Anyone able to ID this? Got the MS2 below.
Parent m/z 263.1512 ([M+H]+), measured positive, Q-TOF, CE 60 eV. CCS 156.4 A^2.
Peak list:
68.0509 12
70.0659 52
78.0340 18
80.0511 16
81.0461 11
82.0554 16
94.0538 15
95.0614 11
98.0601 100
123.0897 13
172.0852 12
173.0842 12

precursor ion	C13H19N4O2+
fragments	172.0852 C10H10N3+; 123.0897 C7H11N2+; 98.0601 C5H8NO+; 94.0538 C5H6N2+; 80.0511 C5H6N+; 78.0340 C5H4N+; 70.0659 C4H8N+; 68.0509 C4H6N+
diagnostic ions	70.0659 = pyrrolinium (proline/pyrrolidine immonium)
formula	C13H18N4O2
rdbe	7
smiles	CN(C)c1ncccc1NC(=O)CN1CCCC1=O
